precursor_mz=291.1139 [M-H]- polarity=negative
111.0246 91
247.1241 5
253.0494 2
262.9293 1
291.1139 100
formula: C15H17FN2O3
fragments: 247.1241 C14H16FN2O-
neutral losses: CO2 (carbon dioxide) to 247.1241
rdbe: 8
class: Benzene and substituted derivatives / Benzoic acids and derivatives
smiles: Cc1n[nH]c(C)c1CCCOc1cc(C(=O)O)ccc1F
name: Acoramidis
instrument: Orbitrap ID-X
collision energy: NCE 20%
